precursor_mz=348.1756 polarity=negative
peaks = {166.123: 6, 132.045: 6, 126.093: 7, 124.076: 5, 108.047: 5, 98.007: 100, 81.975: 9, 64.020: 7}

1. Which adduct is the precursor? [M-H]-
2. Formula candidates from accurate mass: C18H24F5N (0.0 ppm), C18H27N3O2S (+1.4 ppm), C13H27F4N3OS (+5.1 ppm); 38 CHNOPSFCl formulas within 10 ppm
3. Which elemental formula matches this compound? C18H27N3O2S
4. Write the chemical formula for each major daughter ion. 98.007 C4H4NS-; 81.975 C3NS-; 64.020 C4H2N-
5. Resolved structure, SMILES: Cc1cnc(C(C)(C)NC(=O)C2CN(C(=O)C3CCCCC3)C2)s1
6. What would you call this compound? 1-cyclohexanecarbonyl-N-[2-(5-methyl-1,3-thiazol-2-yl)propan-2-yl]azetidine-3-carboxamide
7. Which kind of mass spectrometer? Bruker timsTOF Pro 2
8. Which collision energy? 60 eV
9. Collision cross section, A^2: 205.7
